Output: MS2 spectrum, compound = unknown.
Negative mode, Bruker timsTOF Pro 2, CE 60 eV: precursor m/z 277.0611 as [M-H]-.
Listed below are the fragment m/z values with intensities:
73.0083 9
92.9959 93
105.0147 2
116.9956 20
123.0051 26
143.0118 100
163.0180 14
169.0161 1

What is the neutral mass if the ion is [M-H]-? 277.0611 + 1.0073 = 278.0684 Da.
At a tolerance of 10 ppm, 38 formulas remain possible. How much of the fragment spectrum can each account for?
C8H14N4O5S -0.4 ppm, 100%
C11H10F4N2O2 +1.9 ppm, 100%
C14H9F3N2O +6.0 ppm, 100%
Fragments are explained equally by C11H10F4N2O2 and C8H14N4O5S; identified formula C11H10F4N2O2 (+1.9 ppm, RDBE 6).
Taking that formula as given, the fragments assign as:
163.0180 C7H3F4-, loss of C4H6N2O2
143.0118 C7H2F3-, loss of C4H7FN2O2
123.0051 C7HF2-, loss of C4H8F2N2O2
73.0083 C6H-, loss of C5H8F4N2O2
Likely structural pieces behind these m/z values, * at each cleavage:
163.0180 *c1cc(F)cc(C(F)(F)F)c1
Name: (2S)-2-{[3-fluoro-5-(trifluoromethyl)phenyl]formamido}propanamide; Formula: C11H10F4N2O2; SMILES: CC(NC(=O)c1cc(F)cc(C(F)(F)F)c1)C(N)=O
